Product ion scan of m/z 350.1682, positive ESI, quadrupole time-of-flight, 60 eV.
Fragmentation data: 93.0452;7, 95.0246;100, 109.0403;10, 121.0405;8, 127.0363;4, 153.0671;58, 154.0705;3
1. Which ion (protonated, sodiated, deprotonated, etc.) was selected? [M+H]+
2. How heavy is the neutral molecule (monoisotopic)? 349.1602
3. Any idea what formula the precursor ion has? C18H22F2N3O2+
4. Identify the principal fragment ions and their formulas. 153.0671 C7H9N2O2+; 127.0363 C7H5F2+; 93.0452 C5H5N2+
5. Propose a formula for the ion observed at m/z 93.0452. C5H5N2+
6. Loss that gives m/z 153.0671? C11H13F2N
7. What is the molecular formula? C18H21F2N3O2
8. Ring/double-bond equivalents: 9
9. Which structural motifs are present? amide, methoxy, benzene ring, pyrrolidine, pyrazole, aryl fluoride
10. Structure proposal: COCCn1ccc(C(=O)N2CCC(Cc3ccc(F)c(F)c3)C2)n1
